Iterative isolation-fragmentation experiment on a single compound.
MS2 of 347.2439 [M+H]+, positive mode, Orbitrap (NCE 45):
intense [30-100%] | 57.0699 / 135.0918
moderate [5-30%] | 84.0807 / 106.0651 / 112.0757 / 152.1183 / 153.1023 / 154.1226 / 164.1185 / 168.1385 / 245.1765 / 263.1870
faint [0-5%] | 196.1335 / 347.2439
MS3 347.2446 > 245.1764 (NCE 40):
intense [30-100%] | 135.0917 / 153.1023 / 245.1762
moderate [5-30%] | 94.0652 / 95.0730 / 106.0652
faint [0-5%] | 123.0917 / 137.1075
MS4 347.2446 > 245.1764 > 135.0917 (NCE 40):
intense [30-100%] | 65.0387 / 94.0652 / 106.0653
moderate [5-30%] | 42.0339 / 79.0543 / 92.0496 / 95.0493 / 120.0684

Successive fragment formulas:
C19H31N4O2+ -(C5H10O2)-> C14H21N4+ -(C6H10N2)-> C8H11N2+
1. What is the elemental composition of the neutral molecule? C19H30N4O2
2. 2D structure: CN(C)c1cccc(CNC(=O)C2CCCN(C(=O)C(C)(C)C)C2)n1
